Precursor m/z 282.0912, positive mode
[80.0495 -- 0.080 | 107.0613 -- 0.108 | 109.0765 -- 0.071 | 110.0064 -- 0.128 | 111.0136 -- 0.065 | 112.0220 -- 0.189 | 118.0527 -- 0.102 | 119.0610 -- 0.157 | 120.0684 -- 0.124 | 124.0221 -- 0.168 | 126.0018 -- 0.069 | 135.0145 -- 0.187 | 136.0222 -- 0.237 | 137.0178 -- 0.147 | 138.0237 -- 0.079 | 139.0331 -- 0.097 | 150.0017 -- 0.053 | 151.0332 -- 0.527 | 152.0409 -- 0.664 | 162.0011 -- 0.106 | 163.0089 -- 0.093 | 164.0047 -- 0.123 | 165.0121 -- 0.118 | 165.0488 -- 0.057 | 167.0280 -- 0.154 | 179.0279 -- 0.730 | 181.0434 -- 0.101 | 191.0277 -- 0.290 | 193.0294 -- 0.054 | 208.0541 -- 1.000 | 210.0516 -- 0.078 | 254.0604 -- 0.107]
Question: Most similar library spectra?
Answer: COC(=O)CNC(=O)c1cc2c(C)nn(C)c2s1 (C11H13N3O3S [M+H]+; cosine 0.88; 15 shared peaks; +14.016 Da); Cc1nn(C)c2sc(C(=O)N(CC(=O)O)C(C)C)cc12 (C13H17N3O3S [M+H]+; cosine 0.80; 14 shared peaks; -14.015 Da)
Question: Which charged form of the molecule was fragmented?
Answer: [M+H]+
Question: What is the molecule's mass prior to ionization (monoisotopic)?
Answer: 281.0834
Question: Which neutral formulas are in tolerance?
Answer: C12H15N3O3S (+1.8 ppm), C7H10F3N7O2 (-3.1 ppm), C11H17ClFNO4 (+3.2 ppm); 32 CHNOPSFCl formulas within 10 ppm
Question: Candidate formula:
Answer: C12H15N3O3S
Question: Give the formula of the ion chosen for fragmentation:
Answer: C12H16N3O3S+
Question: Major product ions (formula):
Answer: 208.0541 C9H10N3OS+, 179.0279 C8H7N2OS+, 152.0409 C7H8N2S+
Question: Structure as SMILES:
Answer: c1(C(=O)NCC(=O)OCC)cc2c(C)nn(C)c2s1
Question: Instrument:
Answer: Bruker timsTOF Pro 2
Question: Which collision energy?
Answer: 40 eV
Question: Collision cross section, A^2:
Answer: 171.6
